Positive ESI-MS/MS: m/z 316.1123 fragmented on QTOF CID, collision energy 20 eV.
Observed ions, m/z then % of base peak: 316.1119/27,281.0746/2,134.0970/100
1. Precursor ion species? [M+H]+
2. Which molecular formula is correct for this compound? C16H17N3O2S
3. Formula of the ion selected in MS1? C16H18N3O2S+
4. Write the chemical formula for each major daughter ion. 134.0970 C9H12N+
5. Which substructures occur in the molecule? aniline nitrogen; sulfonamide; benzene ring
6. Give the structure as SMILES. CCN(CC1=Nc2ccccc2S(=O)(=O)N1)c1ccccc1
7. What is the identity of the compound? 3-{[ethyl(phenyl)amino]methyl}-2H-1lambda6,2,4-benzothiadiazine-1,1-dione
